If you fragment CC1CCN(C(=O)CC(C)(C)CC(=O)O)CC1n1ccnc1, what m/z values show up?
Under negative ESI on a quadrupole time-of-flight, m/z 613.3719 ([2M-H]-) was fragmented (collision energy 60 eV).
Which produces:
# High, over 30%
306.183
# Mid, 5 to 30%
67.029 97.065 141.055 206.129 238.145
Ion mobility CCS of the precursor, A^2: 253.4
